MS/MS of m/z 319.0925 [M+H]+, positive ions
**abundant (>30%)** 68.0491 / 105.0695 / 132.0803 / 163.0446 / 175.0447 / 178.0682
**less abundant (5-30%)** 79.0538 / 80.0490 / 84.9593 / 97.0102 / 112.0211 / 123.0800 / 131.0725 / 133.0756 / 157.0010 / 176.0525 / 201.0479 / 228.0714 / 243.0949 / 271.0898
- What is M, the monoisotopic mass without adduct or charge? 318.0861
- What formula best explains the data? C16H18N2OS2
- Formula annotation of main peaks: 271.0898 C15H15N2OS+; 243.0949 C14H15N2S+; 105.0695 C8H9+
- Structure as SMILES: CSc1nc2c(c(=O)n1-c1cc(C)cc(C)c1)SC(C)C2
- MS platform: Orbitrap ID-X
- CE: 60% (normalized)
